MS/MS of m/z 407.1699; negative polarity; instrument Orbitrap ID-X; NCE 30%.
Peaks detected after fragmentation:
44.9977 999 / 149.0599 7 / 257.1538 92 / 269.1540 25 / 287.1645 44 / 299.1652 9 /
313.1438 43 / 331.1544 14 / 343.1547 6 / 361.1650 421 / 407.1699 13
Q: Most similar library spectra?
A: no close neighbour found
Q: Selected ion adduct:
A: [M+HCOO]-
Q: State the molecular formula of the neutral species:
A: C20H26O6
Q: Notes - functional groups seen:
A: lactone; ketone; alcohol
Q: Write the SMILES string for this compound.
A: C=C1C(=O)C23CC1CC(O)C2C12COC(O)C1C(C)(C)CCC2OC3=O
Q: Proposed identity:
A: Nodosin
